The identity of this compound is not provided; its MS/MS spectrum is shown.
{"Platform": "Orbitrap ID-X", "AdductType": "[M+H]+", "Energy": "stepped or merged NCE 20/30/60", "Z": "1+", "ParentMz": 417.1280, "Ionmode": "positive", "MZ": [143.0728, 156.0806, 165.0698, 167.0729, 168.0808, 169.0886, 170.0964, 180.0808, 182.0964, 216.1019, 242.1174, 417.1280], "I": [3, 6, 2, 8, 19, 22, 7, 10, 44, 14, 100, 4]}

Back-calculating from [M+H]+, 417.1280 - 1.0073 yields a neutral mass of 416.1207 Da.
Formula: C21H21FN2O4S, +0.3 ppm, RDBE 12 (one of 113 candidates at 5 ppm).
Fragment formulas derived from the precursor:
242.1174 C15H16NO2+, loss of C6H6FNO2S
216.1019 C13H14NO2+, loss of C8H8FNO2S
182.0964 C13H12N+, loss of C8H10FNO4S
180.0808 C13H10N+, loss of C8H12FNO4S
170.0964 C12H12N+, loss of C9H10FNO4S
168.0808 C12H10N+, loss of C9H12FNO4S
156.0806 C11H10N+, loss of C10H12FNO4S
Best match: Ramatroban (C21H21FN2O4S), SMILES O=C(O)CCn1c2c(c3ccccc31)CC(NS(=O)(=O)c1ccc(F)cc1)CC2
